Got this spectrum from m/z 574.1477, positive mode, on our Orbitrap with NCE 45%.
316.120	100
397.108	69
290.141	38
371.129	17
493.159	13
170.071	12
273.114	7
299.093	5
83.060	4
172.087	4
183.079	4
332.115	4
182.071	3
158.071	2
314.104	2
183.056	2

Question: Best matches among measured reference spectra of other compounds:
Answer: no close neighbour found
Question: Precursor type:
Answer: [M+H]+
Question: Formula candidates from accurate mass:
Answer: C19H30ClFN5O10P (+0.2 ppm), C25H22F3N7O4S (-0.3 ppm), C17H26F3N9O6S2 (+0.8 ppm); 336 CHNOPSFCl formulas within 5 ppm
Question: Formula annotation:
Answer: C25H22F3N7O4S
Question: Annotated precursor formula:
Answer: C25H23F3N7O4S+
Question: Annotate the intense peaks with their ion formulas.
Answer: 493.159 C25H20F3N6O2+; 332.115 C18H14N5O2+; 273.114 C17H13N4+; 182.071 C11H8N3+; 172.087 C10H10N3+; 170.071 C10H8N3+
Question: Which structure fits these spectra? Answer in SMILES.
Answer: CN(c1ccc(NC(=O)Nc2ccc(OC(F)(F)F)cc2)cc1)c1ccnc(Nc2cccc(S(N)(=O)=O)c2)n1
